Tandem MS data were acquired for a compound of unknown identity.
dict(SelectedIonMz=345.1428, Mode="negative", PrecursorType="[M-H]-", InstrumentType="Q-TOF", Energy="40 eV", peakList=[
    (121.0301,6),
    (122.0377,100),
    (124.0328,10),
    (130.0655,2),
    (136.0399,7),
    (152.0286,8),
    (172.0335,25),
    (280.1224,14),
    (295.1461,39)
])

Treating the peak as [M-H]- leaves a neutral of 345.1428 + 1.0073 = 346.1501 Da.
Accurate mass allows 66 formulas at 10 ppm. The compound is C19H20F2N2O2 (+2.3 ppm, 10 rings plus double bonds).
Peak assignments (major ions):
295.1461 C18H19N2O2-, loss of CF2
280.1224 C17H16N2O2-, loss of C2H3F2
152.0286 C8H5FO2-, loss of C11H14FN2
124.0328 C7H5FO-, loss of C12H14FN2O
122.0377 C7H6O2-, loss of C12H13F2N2
121.0301 C7H5O2-, loss of C12H14F2N2
Compound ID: {[4-(difluoromethoxy)-3-methoxyphenyl]methyl}[2-(1H-indol-3-yl)ethyl]amine; molecular formula C19H20F2N2O2; SMILES COc1cc(CNCCc2c[nH]c3ccccc23)ccc1OC(F)F
